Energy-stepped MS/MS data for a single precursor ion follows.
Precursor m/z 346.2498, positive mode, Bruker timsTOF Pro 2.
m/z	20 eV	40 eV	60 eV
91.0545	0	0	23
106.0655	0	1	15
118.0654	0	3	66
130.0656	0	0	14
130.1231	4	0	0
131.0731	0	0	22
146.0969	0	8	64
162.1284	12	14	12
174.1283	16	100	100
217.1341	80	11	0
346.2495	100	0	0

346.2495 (C20H32N3O2+) is most intense at low collision energy but is overtaken by 174.1283 (C12H16N+) at high collision energy.
Q: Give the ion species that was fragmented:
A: [M+H]+
Q: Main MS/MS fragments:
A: 217.1341 C13H17N2O+, 174.1283 C12H16N+, 162.1284 C11H16N+, 146.0969 C10H12N+, 131.0731 C9H9N+, 130.0656 C9H8N+, 118.0654 C8H8N+, 106.0655 C7H8N+
Q: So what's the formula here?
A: C20H31N3O2
Q: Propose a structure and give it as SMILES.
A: C1CCCCN1c1ccccc1CNC(=O)NCC1CCCC(O)C1
